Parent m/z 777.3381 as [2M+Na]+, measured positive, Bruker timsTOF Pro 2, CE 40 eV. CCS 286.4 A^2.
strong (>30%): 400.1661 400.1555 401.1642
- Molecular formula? C22H23N3O3
